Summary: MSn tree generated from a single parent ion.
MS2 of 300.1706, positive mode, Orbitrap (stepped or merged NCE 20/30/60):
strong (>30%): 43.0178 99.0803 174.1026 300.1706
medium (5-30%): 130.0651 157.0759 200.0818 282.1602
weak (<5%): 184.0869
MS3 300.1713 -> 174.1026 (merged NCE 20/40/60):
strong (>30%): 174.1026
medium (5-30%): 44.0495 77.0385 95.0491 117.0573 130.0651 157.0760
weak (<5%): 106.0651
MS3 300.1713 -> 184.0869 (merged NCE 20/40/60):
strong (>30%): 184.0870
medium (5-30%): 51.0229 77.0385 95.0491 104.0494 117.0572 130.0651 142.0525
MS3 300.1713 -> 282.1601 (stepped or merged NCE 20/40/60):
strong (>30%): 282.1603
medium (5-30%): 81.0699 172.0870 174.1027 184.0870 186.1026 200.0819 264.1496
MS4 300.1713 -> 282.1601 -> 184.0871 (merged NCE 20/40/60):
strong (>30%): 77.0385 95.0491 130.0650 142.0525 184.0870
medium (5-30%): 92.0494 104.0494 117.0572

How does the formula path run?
C17H22N3O2+ -(C7H10O2)-> C10H12N3+
C17H22N3O2+ -(C6H12O2)-> C11H10N3+
C17H22N3O2+ -(H2O)-> C17H20N3O+ -(C6H10O)-> C11H10N3+
{"adduct": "[M+H]+", "formula": "C17H21N3O2", "smiles": "Cc1cn(-c2ccccc2)nc1NC(=O)C1OC(C)CC1C"}
